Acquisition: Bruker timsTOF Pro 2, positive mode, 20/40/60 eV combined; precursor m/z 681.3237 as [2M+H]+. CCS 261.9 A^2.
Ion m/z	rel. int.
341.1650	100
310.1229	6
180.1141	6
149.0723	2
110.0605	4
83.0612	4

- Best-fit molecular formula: C15H24N4O3S
- Interpreted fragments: 180.1141 C9H14N3O+; 110.0605 C6H8NO+; 83.0612 C4H7N2+
- Elucidated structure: C1C(=O)N(C)C(c2nccn2C)C1CNS(=O)(=O)CCC1CC1
